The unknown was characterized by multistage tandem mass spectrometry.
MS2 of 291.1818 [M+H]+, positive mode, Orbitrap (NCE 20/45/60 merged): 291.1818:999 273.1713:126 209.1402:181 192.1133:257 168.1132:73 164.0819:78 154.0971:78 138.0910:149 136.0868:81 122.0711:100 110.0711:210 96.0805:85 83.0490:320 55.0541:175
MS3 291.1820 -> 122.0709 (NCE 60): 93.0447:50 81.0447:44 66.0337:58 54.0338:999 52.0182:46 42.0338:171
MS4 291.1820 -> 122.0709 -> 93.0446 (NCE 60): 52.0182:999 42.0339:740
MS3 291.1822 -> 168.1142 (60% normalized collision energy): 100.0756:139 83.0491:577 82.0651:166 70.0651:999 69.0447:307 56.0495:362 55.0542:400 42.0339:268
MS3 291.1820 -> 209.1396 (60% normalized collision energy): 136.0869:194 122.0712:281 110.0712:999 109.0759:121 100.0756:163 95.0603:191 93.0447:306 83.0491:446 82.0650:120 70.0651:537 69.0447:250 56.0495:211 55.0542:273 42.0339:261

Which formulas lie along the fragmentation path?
C15H23N4O2+ -(C9H15NO2)-> C6H8N3+ -(CH3N)-> C5H5N2+
C15H23N4O2+ -(C7H9NO)-> C8H14N3O+
C15H23N4O2+ -(C5H6O)-> C10H17N4O+
FORMULA: C15H22N4O2
SMILES: Cc1nccc(NC2COCCC2NC(=O)C2CC2C)n1
NAME: 2-methyl-N-[(3S,4S)-3-[(2-methylpyrimidin-4-yl)amino]oxan-4-yl]cyclopropane-1-carboxamide
